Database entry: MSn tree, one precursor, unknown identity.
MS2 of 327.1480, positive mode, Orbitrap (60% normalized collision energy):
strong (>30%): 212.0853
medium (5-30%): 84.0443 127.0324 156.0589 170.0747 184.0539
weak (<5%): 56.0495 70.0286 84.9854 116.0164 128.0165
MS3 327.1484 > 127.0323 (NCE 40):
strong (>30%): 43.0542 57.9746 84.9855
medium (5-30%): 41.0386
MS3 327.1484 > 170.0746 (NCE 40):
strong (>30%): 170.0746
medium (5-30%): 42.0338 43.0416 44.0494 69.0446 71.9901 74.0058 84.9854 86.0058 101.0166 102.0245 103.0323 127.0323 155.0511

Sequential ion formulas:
C14H23N4O3S+ -(C9H16N2O3)-> C5H7N2S+
C14H23N4O3S+ -(C7H11NO3)-> C7H12N3S+
By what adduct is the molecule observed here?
[M+H]+
Which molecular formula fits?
C14H22N4O3S
Which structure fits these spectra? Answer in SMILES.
C1COCCN1C(=O)C1CN(c2nnc(C(C)C)s2)CCO1
